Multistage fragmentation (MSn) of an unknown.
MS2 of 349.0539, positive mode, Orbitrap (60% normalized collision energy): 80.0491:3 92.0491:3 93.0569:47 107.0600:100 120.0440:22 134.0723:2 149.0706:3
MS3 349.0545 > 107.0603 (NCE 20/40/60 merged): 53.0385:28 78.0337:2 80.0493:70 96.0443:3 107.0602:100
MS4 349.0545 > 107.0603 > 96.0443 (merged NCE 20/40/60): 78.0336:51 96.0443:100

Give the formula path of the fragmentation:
C16H18BrN2O2+ -(C10H11BrO2)-> C6H7N2+
adduct: [M+H]+
formula: C16H17BrN2O2
smiles: c1(Br)cc(C)cc(C)c1OCC(=O)NCc1cccnc1
